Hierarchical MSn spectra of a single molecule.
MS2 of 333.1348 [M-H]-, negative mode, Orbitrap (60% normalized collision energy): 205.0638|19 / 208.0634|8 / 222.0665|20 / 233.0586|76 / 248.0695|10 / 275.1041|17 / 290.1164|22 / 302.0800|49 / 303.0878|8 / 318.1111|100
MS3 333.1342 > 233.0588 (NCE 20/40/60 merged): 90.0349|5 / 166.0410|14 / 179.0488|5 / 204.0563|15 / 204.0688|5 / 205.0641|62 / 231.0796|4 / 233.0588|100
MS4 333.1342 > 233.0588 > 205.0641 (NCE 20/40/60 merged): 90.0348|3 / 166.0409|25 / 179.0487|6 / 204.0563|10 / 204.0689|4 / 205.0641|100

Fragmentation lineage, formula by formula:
C19H17N4O2- -(C5H10NO)-> C14H7N3O- -(CO)-> C13H7N3-
{"formula": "C19H18N4O2", "name": "pimobendan", "smiles": "c1(-c2nc3ccc(C4=NNC(=O)CC4C)cc3[nH]2)ccc(OC)cc1"}
